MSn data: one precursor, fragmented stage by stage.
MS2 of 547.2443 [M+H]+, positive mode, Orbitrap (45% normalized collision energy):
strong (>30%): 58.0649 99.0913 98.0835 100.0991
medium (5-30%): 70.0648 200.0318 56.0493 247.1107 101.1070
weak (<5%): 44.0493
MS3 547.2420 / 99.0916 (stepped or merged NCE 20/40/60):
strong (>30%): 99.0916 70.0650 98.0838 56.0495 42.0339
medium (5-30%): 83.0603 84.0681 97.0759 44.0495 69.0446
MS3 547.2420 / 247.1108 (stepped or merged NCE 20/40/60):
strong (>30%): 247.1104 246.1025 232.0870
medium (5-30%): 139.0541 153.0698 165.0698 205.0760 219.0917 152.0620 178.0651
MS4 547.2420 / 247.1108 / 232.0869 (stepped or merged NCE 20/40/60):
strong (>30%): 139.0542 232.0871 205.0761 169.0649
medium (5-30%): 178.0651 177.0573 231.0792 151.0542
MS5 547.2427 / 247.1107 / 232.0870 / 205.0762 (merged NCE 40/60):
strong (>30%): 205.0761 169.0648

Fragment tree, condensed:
C30H30F3N6O+, minus C25H19F3N4O gives C5H11N2+
FORMULA	C30H29F3N6O
SMILES	CCc1ccc(C(=O)Nc2cc(CN3CCN(C)CC3)cc(C(F)(F)F)c2)cc1C#Cc1cnc2ccnn2c1
